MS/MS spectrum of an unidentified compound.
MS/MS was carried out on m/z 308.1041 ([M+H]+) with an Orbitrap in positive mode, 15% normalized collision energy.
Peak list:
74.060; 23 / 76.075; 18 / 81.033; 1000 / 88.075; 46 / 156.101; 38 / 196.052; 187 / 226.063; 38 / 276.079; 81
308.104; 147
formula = C16H18ClNO3
smiles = COCCN(Cc1ccoc1)C(=O)Cc1ccccc1Cl
